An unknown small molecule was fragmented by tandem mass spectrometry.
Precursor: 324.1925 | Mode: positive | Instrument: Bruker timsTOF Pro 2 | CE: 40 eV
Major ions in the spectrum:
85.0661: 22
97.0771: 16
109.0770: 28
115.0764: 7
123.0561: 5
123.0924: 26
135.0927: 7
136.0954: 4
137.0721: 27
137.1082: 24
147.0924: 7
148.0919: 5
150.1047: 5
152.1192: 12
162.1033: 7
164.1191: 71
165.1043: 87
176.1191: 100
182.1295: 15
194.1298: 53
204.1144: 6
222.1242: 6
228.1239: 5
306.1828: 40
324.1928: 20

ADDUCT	[M+H]+
FORMULA	C16H25N3O4
GROUPS	amide, imidazole
SMILES	CCn1ccnc1C1OCCC1NC(=O)COCC1CCCO1
NAME	N-[(2S,3S)-2-(1-ethyl-1H-imidazol-2-yl)oxolan-3-yl]-2-[(oxolan-2-yl)methoxy]acetamide
